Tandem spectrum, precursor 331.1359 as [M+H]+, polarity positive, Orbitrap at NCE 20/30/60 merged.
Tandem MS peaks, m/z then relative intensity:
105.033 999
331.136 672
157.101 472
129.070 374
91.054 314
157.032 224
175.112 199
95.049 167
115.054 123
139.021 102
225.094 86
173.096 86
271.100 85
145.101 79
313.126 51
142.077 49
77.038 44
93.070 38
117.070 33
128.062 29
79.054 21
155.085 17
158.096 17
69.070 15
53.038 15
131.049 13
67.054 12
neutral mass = 330.1290
precursor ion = C19H23O3S+
fragments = 175.112 C12H15O+; 157.101 C12H13+; 157.032 C7H9O2S+; 129.070 C10H9+; 115.054 C9H7+; 105.033 C7H5O+; 95.049 C6H7O+; 91.054 C7H7+
formula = C19H22O3S
name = 6-[(4-methylphenyl)sulfonyl]-1-phenyl-1-hexanone
smiles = Cc1ccc(S(=O)(=O)CCCCCC(=O)c2ccccc2)cc1
